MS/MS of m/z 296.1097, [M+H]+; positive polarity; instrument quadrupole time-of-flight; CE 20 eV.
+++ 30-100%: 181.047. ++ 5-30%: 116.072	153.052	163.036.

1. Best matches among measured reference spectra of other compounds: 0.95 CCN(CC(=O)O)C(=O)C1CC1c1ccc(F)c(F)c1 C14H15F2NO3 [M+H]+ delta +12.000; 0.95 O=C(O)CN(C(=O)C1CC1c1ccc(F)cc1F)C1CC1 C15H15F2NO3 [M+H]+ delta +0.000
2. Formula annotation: C15H15F2NO3
3. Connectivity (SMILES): O=C(O)CN(C(=O)C1CC1c1ccc(F)c(F)c1)C1CC1
